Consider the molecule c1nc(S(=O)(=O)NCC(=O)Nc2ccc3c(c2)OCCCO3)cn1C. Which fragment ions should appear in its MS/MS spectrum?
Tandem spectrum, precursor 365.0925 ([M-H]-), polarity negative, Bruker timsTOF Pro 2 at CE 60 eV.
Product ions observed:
0-5%: 107.0380	133.0521	133.0548	134.0245	145.0081	190.0511 | 5-30%: 108.0450	120.0456	134.0608	174.0554 | 30-100%: 77.9656	81.0459	160.0187
CCS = 191.0
